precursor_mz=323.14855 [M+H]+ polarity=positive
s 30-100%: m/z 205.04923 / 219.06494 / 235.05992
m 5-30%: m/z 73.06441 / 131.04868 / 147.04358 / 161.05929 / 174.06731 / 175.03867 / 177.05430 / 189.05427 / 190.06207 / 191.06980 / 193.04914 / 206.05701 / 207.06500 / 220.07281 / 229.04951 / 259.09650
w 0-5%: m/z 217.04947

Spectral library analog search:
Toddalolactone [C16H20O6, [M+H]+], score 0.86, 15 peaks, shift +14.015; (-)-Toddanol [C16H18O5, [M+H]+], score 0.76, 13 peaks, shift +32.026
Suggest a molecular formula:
C17H22O6
Compound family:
Phenylpropanoids and polyketides / Coumarins and derivatives
Natural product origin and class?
Shikimates and Phenylpropanoids; Coumarins; Simple coumarins
Write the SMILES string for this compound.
COc1cc2oc(=O)ccc2c(OC)c1CC(O)C(C)(C)OC
Name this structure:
6-[(2S)-2-hydroxy-3-methoxy-3-methylbutyl]-5,7-dimethoxychromen-2-one
Isolated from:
Toddalia asiatica
MS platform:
Orbitrap ID-X
Collision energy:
60% (normalized)
